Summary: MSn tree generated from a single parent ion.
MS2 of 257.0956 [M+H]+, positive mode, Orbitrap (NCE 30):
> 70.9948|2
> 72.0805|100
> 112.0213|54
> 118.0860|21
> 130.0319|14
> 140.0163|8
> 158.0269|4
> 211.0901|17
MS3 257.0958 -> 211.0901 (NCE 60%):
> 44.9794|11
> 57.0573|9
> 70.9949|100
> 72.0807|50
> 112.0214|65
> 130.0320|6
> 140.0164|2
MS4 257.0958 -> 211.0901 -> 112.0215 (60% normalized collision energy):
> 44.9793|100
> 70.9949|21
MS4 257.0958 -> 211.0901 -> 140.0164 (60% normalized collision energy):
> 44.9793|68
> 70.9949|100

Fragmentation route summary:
C11H17N2O3S+ -(CH2O2)-> C10H15N2OS+ -(C5H9NO)-> C5H6NS+
C11H17N2O3S+ -(CH2O2)-> C10H15N2OS+ -(C4H9N)-> C6H6NOS+
Q: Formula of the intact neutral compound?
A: C11H16N2O3S
Q: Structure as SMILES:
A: C(C(=O)N(C)C(CC)C(=O)O)c1csc(C)n1
